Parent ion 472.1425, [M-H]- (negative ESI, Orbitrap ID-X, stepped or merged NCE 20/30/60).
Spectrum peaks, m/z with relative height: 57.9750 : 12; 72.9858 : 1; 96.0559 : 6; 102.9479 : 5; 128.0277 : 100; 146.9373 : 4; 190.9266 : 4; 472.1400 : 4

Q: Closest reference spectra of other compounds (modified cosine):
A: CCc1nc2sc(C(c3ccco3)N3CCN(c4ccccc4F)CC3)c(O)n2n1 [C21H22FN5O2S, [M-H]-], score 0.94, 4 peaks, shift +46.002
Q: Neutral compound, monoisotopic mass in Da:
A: 473.1497
Q: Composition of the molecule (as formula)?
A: C23H22F3N5OS
Q: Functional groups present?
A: tertiary amine; aniline nitrogen; benzene ring; piperazine; thiazole; aryl fluoride
Q: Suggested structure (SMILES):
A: CCc1nc2sc(C(c3ccc(F)c(F)c3)N3CCN(c4ccc(F)cc4)CC3)c(O)n2n1
